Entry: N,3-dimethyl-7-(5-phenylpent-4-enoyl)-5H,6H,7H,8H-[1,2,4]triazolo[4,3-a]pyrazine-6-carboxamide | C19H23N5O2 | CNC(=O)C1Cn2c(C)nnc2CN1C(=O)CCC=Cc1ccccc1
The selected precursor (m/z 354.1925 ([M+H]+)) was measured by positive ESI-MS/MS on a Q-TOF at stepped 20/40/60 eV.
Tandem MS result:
s [above 30% of base peak]: 117.070, 354.193
m [5-30%]: 91.054, 96.056, 115.054, 137.082, 165.077, 196.120, 323.151
w [below 5%]: 125.082
